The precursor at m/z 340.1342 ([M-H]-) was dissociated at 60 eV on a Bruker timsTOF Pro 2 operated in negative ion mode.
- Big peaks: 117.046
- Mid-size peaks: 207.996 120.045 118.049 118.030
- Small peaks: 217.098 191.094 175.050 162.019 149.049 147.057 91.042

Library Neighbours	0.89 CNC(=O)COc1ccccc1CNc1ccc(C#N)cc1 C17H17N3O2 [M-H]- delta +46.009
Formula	C15H23N3O4S
Rdbe	6
Groups	amide; benzene ring
Smiles	CC(C)OCC(=O)Nc1ccc(C(=O)N=S(C)(=O)N(C)C)cc1
